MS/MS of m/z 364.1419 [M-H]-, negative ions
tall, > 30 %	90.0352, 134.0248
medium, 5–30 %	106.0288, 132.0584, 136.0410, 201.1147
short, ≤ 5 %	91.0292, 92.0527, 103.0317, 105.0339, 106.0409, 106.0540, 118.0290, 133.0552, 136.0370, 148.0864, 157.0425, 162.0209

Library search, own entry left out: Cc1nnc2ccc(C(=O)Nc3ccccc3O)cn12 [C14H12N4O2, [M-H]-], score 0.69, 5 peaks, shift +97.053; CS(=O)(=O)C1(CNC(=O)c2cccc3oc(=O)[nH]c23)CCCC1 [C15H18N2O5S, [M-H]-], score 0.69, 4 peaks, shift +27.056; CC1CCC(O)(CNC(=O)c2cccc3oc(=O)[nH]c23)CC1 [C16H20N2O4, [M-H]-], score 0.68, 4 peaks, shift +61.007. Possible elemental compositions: C19H19N5O3 (+1.1 ppm), C15H27NO7S (-4.5 ppm), C12H24N5O6P (+7.5 ppm), C10H26F2N5O3PS (+8.1 ppm), C9H22F3N7O3S (+9.5 ppm); 72 CHNOPSFCl formulas within 10 ppm. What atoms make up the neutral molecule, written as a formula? C19H19N5O3. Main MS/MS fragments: 136.0410 C7H6NO2-; 134.0248 C7H4NO2-; 133.0552 C8H7NO-; 132.0584 C7H6N3-; 103.0317 C6H3N2-; 92.0527 C6H6N-; 90.0352 C6H4N-. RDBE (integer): 13. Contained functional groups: amide, nitro, benzene ring, pyridine, piperidine. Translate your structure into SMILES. O=C(Cc1ccccc1[N+](=O)[O-])N1CCCC(c2nnc3ccccn23)C1. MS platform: Bruker timsTOF Pro 2. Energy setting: 40 eV. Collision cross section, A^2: 184.6.
